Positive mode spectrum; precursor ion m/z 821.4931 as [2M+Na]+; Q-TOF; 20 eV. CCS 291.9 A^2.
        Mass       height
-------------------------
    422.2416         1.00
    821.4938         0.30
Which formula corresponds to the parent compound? C23H33N3O3
